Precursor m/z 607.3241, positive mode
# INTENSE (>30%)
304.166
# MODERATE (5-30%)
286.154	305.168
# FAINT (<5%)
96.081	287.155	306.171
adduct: [2M+H]+
formula: C16H21N3O3
smiles: CNC(=O)c1ccc(CNC(=O)N2CC(O)(C3CC3)C2)cc1
instrument: Bruker timsTOF Pro 2
collision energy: 20 eV
ccs: 242.6
